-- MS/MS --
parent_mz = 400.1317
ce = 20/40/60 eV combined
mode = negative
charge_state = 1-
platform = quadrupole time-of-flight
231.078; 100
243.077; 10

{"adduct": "[M+HCOO]-", "neutral_mass": "355.1332", "formula": "C19H18FN3O3", "fragments": "243.077 C13H11N2O3-, 231.078 C12H11N2O3-", "groups": "amide; lactam; benzene ring; aryl fluoride", "smiles": "NC(=O)c1cccc(CNC(=O)C2CC(=O)N(c3ccccc3F)C2)c1"}
